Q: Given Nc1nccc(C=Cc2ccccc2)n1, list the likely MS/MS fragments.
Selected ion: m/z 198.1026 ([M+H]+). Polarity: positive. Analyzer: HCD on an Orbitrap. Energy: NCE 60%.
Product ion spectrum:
big peaks (30-100%): [69.0445, 154.0651, 129.0698, 145.0648, 128.0619, 155.0603]
mid-size peaks (5-30%): [164.0495, 94.0398]
